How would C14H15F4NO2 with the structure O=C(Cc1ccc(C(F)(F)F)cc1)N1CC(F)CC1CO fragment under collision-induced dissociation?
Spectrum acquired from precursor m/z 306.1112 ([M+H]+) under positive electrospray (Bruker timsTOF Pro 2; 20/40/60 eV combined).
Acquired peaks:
m/z	RelativeIntensity	assignment
80.0500	4	C5H6N+
82.0658	20	C5H8N+
100.0763	3	C5H10NO+
102.0718	59	C5H9FN+
109.0451	30	C7H6F+
119.0295	3	C8H4F+
120.0823	74	C5H11FNO+
139.0356	4	C8H5F2+
159.0419	100	C8H6F3+
288.1014	21	C14H14F4NO+
306.1117	60	C14H16F4NO2+
